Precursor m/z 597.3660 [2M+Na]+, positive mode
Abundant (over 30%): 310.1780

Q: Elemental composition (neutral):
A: C18H25NO2
Q: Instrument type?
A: Bruker timsTOF Pro 2
Q: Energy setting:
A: 40 eV
Q: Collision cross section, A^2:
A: 260.7
